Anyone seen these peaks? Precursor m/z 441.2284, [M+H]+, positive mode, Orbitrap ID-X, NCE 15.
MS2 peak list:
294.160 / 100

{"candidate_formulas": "C27H28N4O2 (-0.2 ppm), C23H37Cl2F3 (-3.0 ppm), C14H33ClN10O2S (+3.2 ppm), C20H25FN10O (+3.3 ppm), C21H38F2O3S2 (-4.4 ppm); 62 CHNOPSFCl formulas within 5 ppm", "formula": "C27H28N4O2", "fragments": "294.160 C18H20N3O+", "groups": "tertiary amine; urea; benzene ring; piperazine", "smiles": "O=C(NCCc1ccccc1)N1CCN(Cc2nc3cc(-c4ccccc4)ccc3o2)CC1"}
